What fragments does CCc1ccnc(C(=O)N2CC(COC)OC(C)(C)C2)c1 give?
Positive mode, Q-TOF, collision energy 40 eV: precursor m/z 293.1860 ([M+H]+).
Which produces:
77.0395 64 C6H5+
79.0551 72 C6H7+
84.0818 105 C5H10N+
106.0658 999 C7H8N+
110.0972 36 C7H12N+
124.0765 89 C7H10NO+
134.0611 88 C8H8NO+
Ion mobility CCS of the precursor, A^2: 170.5
